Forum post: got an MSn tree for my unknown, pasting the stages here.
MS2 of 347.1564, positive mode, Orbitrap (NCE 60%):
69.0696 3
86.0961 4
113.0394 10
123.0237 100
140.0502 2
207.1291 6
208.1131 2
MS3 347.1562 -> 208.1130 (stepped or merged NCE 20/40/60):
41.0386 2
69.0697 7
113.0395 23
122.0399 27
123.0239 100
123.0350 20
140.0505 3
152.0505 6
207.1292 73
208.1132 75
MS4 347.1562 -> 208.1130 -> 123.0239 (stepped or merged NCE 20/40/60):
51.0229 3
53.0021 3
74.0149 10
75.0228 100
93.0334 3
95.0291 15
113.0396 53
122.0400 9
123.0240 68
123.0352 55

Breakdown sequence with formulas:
C19H21F2N2O2+ -(C7H6FNO)-> C12H15FNO+ -(C5H11N)-> C7H4FO+
ADDUCT	[M+H]+
FORMULA	C19H20F2N2O2
SMILES	CC(C)(CNC(=O)c1cccc(F)c1)CNC(=O)c1cccc(F)c1
